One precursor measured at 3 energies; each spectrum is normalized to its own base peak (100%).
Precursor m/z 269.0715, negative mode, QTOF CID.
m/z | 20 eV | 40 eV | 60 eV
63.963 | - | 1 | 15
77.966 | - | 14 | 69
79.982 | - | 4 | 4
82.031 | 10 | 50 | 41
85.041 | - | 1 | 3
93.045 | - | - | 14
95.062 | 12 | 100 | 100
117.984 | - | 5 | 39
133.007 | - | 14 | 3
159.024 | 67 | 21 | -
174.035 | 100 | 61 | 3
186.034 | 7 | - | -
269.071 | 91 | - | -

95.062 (C5H7N2-) becomes the base peak at high energy, while 174.035 (C5H8N3O2S-) holds that role at low energy.
Adduct	[M-H]-
Fragments	174.035 C5H8N3O2S-; 159.024 C5H7N2O2S-; 133.007 C3H5N2O2S-; 95.062 C5H7N2-; 93.045 C5H5N2-; 82.031 C4H4NO-; 77.966 NO2S-; 63.963 O2S-
Formula	C10H14N4O3S
Smiles	Cc1nn(C)cc1S(=O)(=O)NCc1ocnc1C
